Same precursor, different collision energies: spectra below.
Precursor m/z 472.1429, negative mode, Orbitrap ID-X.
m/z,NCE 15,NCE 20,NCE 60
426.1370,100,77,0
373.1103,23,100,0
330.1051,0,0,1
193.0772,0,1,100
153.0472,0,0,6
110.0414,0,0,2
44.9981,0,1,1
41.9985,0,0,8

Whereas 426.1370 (C24H17FN5O2-) is the most intense fragment under gentle conditions, 193.0772 (C13H9N2-) prevails under harsh ones.
Question: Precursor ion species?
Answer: [M+HCOO]-
Question: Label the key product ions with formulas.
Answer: 426.1370 C24H17FN5O2-, 373.1103 C21H14FN4O2-, 193.0772 C13H9N2-
Question: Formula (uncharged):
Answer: C24H18FN5O2
Question: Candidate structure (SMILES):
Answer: N#CCCn1cc(C(=O)Nc2ccc(F)c(C(N)=O)c2)c(-c2cccc3ccccc23)n1
